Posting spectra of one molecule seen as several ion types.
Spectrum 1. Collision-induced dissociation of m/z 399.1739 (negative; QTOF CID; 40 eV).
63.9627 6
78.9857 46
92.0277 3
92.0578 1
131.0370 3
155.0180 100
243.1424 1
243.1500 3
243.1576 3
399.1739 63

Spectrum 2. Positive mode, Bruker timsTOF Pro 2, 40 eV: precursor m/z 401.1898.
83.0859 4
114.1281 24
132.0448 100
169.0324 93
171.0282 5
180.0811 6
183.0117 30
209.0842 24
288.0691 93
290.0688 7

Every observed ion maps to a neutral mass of 400.1812 from 399.1739 as [M-H]-, 400.1825 from 401.1898 as [M+H]+.
1. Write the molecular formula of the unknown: C22H28N2O3S
2. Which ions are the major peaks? from the [M+H]+ precursor, 288.0691 C15H14NO3S+; 209.0842 C14H11NO+; 183.0117 C8H7O3S+; 132.0448 C8H6NO+; 114.1281 C7H16N+
3. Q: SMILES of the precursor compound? CN(Cc1ccccc1NC(=O)c1cccc(S(C)(=O)=O)c1)C1CCCCC1
